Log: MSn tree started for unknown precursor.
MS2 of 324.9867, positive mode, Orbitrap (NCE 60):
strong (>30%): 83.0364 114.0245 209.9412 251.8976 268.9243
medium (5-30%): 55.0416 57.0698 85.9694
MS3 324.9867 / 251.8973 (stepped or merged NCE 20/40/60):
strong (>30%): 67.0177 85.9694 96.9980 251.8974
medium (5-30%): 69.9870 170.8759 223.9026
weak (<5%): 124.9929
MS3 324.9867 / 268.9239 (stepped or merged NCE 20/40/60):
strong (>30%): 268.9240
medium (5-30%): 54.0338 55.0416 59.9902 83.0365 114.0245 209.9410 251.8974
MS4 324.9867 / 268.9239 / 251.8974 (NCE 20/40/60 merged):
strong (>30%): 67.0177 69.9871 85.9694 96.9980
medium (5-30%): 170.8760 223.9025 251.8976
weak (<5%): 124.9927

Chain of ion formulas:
C9H14IN2OS+, minus C4H11N gives C5H3INOS+
C9H14IN2OS+, minus C4H8 gives C5H6IN2OS+, minus H3N gives C5H3INOS+
Adduct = [M+H]+
Formula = C9H13IN2OS
Smiles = S(CCCC)c1nc(=O)c(I)c(C)[nH]1
